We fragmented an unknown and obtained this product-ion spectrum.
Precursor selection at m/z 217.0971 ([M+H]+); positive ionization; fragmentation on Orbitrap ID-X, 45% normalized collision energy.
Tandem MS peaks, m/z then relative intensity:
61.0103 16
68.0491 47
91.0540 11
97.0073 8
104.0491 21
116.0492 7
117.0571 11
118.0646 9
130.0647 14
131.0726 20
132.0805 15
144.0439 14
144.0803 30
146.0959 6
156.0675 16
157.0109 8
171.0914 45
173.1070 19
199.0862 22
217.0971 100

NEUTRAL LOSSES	H2O (water) to 199.0862, CO2 (carbon dioxide) to 173.1070, CH2O2 (formic acid (or H2O + CO)) to 171.0914
FORMULA	C12H12N2O2
SMILES	Cc1cc(C(=O)O)c(C)n1-c1ccccn1
